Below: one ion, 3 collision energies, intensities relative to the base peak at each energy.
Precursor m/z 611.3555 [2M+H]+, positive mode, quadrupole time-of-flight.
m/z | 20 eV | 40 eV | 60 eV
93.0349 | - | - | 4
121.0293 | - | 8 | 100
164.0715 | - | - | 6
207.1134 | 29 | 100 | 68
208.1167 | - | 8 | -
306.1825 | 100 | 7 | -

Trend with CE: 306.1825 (C16H24N3O3+) dominant early, 121.0293 (C7H5O2+) dominant late.
Fragment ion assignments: 306.1825 C16H24N3O3+; 207.1134 C11H15N2O2+; 121.0293 C7H5O2+. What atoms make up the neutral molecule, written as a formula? C16H23N3O3. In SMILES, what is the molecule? CCC(C)NC(=O)N1CCN(C(=O)c2cccc(O)c2)CC1.
